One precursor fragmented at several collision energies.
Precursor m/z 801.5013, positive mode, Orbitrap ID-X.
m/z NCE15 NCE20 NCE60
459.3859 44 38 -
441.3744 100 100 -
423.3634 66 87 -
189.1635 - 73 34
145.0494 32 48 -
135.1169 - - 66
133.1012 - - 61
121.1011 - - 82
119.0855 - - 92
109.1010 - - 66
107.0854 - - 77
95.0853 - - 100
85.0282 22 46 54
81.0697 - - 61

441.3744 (C30H49O2+) is most intense at low collision energy but is overtaken by 95.0853 (C7H11+) at high collision energy.
Adduct: [M+H]+
Fragments: 459.3859 C30H51O3+, 441.3744 C30H49O2+, 423.3634 C30H47O+, 189.1635 C14H21+, 145.0494 C6H9O4+, 135.1169 C10H15+, 133.1012 C10H13+, 121.1011 C9H13+
Formula: C42H72O14
Smiles: CC(CCC(OC1OC(CO)C(O)C(O)C1O)C(C)(C)O)C1CCC2(C)C3CC=C4C(CCC(OC5OC(CO)C(O)C(O)C5O)C4(C)C)C3(C)C(O)CC12C
Name: Mogroside IIe
Main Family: Cucurbitaceae
